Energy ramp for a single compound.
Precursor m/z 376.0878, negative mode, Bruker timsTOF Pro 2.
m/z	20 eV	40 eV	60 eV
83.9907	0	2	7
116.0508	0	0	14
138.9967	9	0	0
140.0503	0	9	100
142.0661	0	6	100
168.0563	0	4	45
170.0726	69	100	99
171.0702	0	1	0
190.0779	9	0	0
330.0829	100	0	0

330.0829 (C15H13FN5OS-) is most intense at low collision energy but is overtaken by 142.0661 (C10H8N-) at high collision energy.
Ion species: [M+HCOO]-. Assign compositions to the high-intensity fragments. 330.0829 C15H13FN5OS-, 170.0726 C10H8N3-, 142.0661 C10H8N-, 140.0503 C10H6N-. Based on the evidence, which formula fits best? C15H14FN5OS. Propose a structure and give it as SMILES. O=C(NCc1nccs1)Nc1ccnn1Cc1ccccc1F.
